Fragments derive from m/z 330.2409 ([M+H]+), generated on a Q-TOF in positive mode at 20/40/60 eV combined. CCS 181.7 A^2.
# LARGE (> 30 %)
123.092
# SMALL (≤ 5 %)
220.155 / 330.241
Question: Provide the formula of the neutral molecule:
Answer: C17H27N7
Question: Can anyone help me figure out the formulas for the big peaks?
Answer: 123.092 C7H11N2+
Question: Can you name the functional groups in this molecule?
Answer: secondary amine, pyrrolidine, pyrazole, pyrimidine
Question: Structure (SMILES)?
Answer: CNc1cc(N2CCCC2CNCc2c(C)nn(C)c2C)ncn1
